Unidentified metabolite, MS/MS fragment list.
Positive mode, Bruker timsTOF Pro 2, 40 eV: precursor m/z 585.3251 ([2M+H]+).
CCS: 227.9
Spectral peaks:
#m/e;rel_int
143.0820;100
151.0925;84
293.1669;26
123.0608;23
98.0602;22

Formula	C16H21FN2O2
Smiles	CCC(NC(=O)C1CCCC(=O)N1)c1ccc(C)c(F)c1
